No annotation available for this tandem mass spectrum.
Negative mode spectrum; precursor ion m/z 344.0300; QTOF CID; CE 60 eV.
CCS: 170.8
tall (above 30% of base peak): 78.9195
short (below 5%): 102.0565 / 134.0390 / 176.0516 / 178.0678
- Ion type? [M-H]-
- Proposed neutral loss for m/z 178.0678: C4H7BrO2
- Are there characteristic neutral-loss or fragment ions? 78.9195 = bromide
- Which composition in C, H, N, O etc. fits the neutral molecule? C14H17BrFNO3
- Degrees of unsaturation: 6
- Structure, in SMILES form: CC(Cc1ccc(F)c(Br)c1)C(=O)NCCCC(=O)O
